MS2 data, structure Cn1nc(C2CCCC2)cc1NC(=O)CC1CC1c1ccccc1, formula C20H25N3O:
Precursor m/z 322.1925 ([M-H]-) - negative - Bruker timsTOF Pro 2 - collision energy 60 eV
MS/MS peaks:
**Large (30-100%)** 149.096	162.104 [C9H12N3-]
**Medium (5-30%)** 164.120 [C9H14N3-]
**Small (0-5%)** 83.026	135.092 [C8H11N2-]	160.088 [C9H10N3-]	173.096	174.103 [C10H12N3-]	176.083 [C9H10N3O-]	188.119 [C11H14N3-]
CCS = 192.8
